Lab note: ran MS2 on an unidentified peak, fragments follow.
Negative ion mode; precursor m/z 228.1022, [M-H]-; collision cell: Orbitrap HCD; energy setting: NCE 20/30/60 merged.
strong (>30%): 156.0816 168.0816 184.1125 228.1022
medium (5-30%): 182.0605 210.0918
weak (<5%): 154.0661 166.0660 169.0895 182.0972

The [M-H]- assignment implies a neutral mass of 228.1022 + 1.0073 = 229.1095 Da.
A 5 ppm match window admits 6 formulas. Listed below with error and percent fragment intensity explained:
C7H12FN7O +3.2 ppm, 52%
C14H15NO2 -3.5 ppm, 100%
C5H17FN5O2P -4.0 ppm, 100%
Fragment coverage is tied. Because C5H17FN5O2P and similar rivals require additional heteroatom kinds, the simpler C14H15NO2 is chosen (-3.5 ppm; RDBE 8).
Main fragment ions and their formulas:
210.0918 C14H12NO-, loss of water (H2O)
184.1125 C13H14N-, loss of carbon dioxide (CO2)
182.0605 C12H8NO-, loss of C2H6O
169.0895 C12H11N-, loss of C2H3O2
168.0816 C12H10N-, loss of acetic acid (C2H4O2)
156.0816 C11H10N-, loss of C3H4O2
Rough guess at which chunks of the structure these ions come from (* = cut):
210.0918 *C(=O)CC1CCCc2c1[nH]c1ccccc21
184.1125 *CC1CCCc2c1[nH]c1ccccc21
169.0895 *C1CCCc2c1[nH]c1ccccc21
168.0816 *C1CCCc2c1[nH]c1ccccc21
Structure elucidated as O=C(O)CC1CCCc2c1[nH]c1ccccc21; its formula is C14H15NO2.
